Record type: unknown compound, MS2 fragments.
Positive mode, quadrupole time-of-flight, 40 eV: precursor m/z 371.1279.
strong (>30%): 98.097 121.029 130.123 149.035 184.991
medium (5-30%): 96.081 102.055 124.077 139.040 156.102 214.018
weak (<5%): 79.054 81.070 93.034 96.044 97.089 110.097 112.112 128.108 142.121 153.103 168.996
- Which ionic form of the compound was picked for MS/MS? [M+H]+
- Molecular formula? C16H22N2O6S
- Detected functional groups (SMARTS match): carboxylic acid; amide; methoxy; sulfonamide; benzene ring; piperidine
- What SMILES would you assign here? COCC1CCCN(C(=O)CNS(=O)(=O)c2ccc(C(=O)O)cc2)C1
